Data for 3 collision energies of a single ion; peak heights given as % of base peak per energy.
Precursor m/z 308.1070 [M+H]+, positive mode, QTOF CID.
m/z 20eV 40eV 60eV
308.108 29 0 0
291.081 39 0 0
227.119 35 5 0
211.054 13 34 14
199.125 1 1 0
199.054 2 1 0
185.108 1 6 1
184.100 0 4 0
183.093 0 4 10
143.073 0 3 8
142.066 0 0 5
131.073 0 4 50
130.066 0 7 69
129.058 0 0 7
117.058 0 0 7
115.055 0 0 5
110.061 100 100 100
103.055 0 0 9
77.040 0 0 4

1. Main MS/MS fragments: 291.081 C14H15N2O3S+; 227.119 C14H15N2O+; 211.054 C9H11N2O2S+; 131.073 C9H9N+; 130.066 C9H8N+; 110.061 C6H8NO+
2. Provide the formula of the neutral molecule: C14H17N3O3S
3. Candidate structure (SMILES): Cc1nc(CN2CCc3ccc(S(N)(=O)=O)cc32)oc1C
